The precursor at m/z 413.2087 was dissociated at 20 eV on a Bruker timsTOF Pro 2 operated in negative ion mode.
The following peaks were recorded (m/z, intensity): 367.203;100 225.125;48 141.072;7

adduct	[M+HCOO]-
formula	C22H28N2O3
precursor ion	C23H29N2O5-
rdbe	10
smiles	c1(CC(=O)NC(C(=O)NCC2CCCO2)C(C)C)cccc2ccccc12
